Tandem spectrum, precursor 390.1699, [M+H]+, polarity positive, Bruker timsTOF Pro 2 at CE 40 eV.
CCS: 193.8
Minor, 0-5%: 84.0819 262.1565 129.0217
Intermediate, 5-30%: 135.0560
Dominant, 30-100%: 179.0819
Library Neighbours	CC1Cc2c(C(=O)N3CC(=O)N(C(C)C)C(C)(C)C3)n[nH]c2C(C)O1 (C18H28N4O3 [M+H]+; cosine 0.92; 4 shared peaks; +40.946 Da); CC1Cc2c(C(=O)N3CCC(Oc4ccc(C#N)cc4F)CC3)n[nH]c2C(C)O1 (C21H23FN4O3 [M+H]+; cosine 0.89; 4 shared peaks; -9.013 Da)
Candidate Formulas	C19H24ClN5O2 (+2.0 ppm), C17H20F5N5 (-3.2 ppm), C12H26F3N7S2 (-4.4 ppm), C14H22ClF2N9 (-7.3 ppm); 95 CHNOPSFCl formulas within 10 ppm
Formula	C19H24ClN5O2
Smiles	CC1Cc2c(C(=O)N3CCC(Nc4ncccc4Cl)CC3)n[nH]c2C(C)O1
